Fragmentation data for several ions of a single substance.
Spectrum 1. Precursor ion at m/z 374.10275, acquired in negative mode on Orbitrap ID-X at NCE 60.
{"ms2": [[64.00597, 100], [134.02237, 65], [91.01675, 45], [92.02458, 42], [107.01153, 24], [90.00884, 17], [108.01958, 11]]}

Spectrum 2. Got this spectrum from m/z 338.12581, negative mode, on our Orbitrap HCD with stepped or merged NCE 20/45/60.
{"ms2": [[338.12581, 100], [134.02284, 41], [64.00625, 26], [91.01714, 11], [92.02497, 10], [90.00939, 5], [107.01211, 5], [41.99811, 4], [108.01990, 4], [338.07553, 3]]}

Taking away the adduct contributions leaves 339.1333 from 374.10275 as [M+Cl]-, 339.1331 from 338.12581 as [M-H]-.
Candidate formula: C17H17N5O3
Note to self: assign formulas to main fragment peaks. from the [M-H]- precursor, 134.02284 C5H2N4O-, 41.99811 CNO-
Top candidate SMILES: CCOc1nccn2c(CNC(=O)c3ccc(C(C)=O)cc3)nnc12
